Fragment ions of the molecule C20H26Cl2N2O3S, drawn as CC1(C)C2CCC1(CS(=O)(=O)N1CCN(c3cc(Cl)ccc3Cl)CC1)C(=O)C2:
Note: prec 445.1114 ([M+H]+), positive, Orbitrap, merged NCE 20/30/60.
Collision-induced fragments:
<pre>
ion at 81.0695, 437
ion at 93.0695, 268
ion at 107.0852, 261
ion at 109.1008, 916
ion at 123.1165, 357
ion at 151.1116, 949
ion at 215.0739, 999
ion at 445.1126, 581
</pre>
